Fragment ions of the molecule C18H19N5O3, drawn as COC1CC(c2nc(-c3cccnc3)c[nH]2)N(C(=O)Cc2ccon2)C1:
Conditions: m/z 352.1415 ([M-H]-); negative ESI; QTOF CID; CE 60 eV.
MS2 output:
117.0453, Intensität 9; 144.0562, Intensität 16; 158.0715, Intensität 14; 169.0517, Intensität 100; 184.0876, Intensität 40; 185.0861, Intensität 16; 209.0832, Intensität 61; 211.0992, Intensität 19
CCS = 194.6
